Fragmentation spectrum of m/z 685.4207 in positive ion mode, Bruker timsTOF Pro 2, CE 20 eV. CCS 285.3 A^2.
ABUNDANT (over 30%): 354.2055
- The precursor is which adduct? [2M+Na]+
- Monoisotopic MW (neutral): 331.2147
- What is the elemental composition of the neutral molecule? C20H29NO3
